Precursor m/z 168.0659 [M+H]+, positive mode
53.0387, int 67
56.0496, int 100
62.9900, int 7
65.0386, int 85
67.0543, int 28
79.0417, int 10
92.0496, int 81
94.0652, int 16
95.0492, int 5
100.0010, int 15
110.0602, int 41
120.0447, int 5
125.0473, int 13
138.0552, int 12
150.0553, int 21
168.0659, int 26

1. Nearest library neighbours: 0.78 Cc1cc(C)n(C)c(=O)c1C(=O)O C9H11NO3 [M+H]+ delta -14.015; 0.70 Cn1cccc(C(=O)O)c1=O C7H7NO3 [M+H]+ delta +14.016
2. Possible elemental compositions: C8H9NO3 (+2.3 ppm), C6H11F2NS (+3.6 ppm), C5H10FNO4 (-4.6 ppm)
3. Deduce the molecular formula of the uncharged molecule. C8H9NO3
4. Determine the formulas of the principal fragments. 150.0553 C8H8NO2+, 125.0473 C6H7NO2+, 110.0602 C6H8NO+, 94.0652 C6H8N+, 92.0496 C6H6N+
5. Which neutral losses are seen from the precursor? H2O (water) to 150.0553
6. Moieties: carboxylic acid; pyridine
7. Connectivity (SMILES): Cc1ccc(C(=O)O)c(=O)n1C
8. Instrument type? Orbitrap ID-X
9. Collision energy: NCE 60
